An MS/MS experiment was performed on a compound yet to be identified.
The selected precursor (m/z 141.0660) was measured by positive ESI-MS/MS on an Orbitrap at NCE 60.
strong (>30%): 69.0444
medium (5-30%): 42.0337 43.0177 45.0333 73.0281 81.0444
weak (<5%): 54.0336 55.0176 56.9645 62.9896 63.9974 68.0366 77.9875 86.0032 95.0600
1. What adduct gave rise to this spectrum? [M+H]+
2. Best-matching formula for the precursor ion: C6H9N2O2+
3. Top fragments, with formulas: 81.0444 C4H5N2+; 69.0444 C3H5N2+; 45.0333 C2H5O+
4. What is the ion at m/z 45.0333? C2H5O+
5. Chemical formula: C6H8N2O2
6. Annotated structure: O=C(O)CCn1ccnc1
7. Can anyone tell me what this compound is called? 3-(1H-imidazol-1-yl)propanoic acid
